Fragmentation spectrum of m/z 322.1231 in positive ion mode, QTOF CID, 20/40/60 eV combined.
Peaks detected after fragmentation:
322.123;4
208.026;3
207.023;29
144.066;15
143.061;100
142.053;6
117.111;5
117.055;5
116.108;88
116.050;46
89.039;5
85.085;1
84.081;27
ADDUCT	[M+H]+
FRAGMENTS	207.023 C9H7N2O2S+, 143.061 C9H7N2+, 116.108 C6H14NO+, 84.081 C5H10N+
FORMULA	C15H19N3O3S
GROUPS	methoxy, aniline nitrogen, sulfonamide, benzene ring, pyridine, piperidine
SMILES	COC1CCN(S(=O)(=O)Nc2cccc3cccnc23)CC1
